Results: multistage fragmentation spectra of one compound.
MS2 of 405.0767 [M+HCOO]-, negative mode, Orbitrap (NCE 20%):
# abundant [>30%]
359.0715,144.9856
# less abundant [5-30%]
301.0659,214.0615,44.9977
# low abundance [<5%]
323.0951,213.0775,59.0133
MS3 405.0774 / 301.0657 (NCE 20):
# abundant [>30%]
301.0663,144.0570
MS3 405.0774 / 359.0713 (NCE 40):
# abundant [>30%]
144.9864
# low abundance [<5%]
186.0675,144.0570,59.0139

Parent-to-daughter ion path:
C18H15ClFN4O4-, minus CH2O2 gives C17H13ClFN4O2-
formula: C17H14ClFN4O2
smiles: O=C(COc1ccc(F)cc1Cl)NCc1ccc(-n2ccnc2)nc1
